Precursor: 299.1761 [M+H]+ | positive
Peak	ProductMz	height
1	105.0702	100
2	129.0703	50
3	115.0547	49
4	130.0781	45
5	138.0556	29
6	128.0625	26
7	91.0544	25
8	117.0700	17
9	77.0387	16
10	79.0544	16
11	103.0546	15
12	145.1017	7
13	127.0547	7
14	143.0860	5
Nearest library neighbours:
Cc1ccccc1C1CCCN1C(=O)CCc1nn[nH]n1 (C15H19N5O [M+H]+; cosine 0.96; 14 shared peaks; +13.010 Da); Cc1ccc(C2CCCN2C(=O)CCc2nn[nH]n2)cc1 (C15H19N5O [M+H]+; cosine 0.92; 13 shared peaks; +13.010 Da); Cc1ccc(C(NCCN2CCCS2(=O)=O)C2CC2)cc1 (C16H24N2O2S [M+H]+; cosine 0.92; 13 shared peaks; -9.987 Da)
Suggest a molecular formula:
C18H22N2O2
Key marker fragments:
91.0544 = benzyl/tropylium, 77.0387 = phenyl
Output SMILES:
Cc1cccc(C2CCCN2C(=O)c2cc(C(C)C)on2)c1
Which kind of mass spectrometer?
Bruker timsTOF Pro 2
Collision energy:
60 eV
Collision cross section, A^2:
169.0
